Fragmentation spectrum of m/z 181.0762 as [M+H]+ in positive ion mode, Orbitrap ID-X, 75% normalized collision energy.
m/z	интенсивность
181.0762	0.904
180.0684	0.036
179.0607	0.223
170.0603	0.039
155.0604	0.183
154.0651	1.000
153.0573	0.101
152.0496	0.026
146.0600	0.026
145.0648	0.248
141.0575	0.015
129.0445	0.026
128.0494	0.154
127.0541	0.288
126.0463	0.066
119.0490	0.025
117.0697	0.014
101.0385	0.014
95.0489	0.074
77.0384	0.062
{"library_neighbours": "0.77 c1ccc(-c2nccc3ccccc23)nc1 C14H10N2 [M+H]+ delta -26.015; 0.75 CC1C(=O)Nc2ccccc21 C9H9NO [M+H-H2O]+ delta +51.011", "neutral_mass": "180.0687", "formula": "C12H8N2", "class": "Organoheterocyclic compounds / Phenanthrolines", "smiles": "c1cnc2c(c1)ccc1cccnc12", "name": "1,10-phenanthroline"}
